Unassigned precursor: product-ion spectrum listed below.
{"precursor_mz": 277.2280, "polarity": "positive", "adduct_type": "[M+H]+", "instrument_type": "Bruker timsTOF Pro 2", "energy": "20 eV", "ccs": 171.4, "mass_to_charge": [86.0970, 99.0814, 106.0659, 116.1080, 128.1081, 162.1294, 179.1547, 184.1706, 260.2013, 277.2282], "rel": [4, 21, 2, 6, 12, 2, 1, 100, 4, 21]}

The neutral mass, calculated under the [M+H]+ assumption, is 277.2280 - 1.0073 = 276.2207 Da.
Filtering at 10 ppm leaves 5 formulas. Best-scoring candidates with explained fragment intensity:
C17H28N2O +2.0 ppm, 100%
C14H29FN2O2 -2.1 ppm, 96%
C15H33O2P -4.0 ppm, 14%
C16H33ClO -4.6 ppm, 0%
C10H25FN8 +7.6 ppm, 85%
Fragment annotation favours C17H28N2O, with a +2.0 ppm error and RDBE of 5.
Main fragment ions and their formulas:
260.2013 C17H26NO+, loss of ammonia (H3N)
184.1706 C11H22NO+, loss of C6H7N
128.1081 C7H14NO+, loss of C10H15N
116.1080 C6H14NO+, loss of C11H15N
99.0814 C6H11O+, loss of C11H18N2
86.0970 C5H12N+, loss of C12H17NO
Q: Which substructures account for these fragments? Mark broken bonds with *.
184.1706 *C(CNC(=O)CC(C)(C)C)C(C)C
128.1081 *CNC(=O)CC(C)(C)C
116.1080 *NC(=O)CC(C)(C)C
99.0814 *C(=O)CC(C)(C)C
Verdict: CC(C)C(CNC(=O)CC(C)(C)C)Nc1ccccc1 (formula C17H28N2O).
